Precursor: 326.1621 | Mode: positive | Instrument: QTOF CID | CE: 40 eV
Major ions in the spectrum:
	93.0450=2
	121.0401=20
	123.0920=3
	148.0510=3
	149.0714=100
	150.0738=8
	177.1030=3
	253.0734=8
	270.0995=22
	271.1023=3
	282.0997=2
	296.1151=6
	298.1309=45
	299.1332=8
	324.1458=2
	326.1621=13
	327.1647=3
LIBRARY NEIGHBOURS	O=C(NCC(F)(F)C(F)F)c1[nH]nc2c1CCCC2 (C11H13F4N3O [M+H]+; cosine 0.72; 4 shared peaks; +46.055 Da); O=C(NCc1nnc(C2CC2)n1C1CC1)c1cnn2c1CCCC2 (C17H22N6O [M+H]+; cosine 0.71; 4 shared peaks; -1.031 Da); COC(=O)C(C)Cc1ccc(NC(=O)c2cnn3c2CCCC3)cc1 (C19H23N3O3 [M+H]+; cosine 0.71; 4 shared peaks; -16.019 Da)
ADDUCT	[M+H]+
NEUTRAL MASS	325.1539
FORMULA	C17H19N5O2
FRAGMENTS	298.1309 C15H16N5O2+; 270.0995 C13H12N5O2+; 149.0714 C8H9N2O+
GROUPS	amide, benzene ring, pyridine, imidazole
SMILES	CCN(CC)c1ccc(C(=O)Nc2ccc3[nH]c(=O)[nH]c3c2)cn1
